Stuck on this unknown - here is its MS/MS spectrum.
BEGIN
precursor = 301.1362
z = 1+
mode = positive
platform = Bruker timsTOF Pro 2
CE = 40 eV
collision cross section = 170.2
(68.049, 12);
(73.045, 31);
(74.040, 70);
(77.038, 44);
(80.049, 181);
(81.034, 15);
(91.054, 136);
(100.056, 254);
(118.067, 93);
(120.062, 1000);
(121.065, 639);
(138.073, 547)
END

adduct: [M+H]+
neutral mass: 300.1285
precursor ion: C14H19F2N2O3+
fragments: 138.073 C5H10F2NO+, 121.065 C8H9O+, 120.062 C5H8F2N+, 100.056 C5H7FN+, 80.049 C5H6N+
diagnostic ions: 91.054 = benzyl/tropylium, 77.038 = phenyl
formula: C14H18F2N2O3
rdbe: 6
smiles: COc1cccc(CNC(=O)N2CC(F)(F)CC2CO)c1
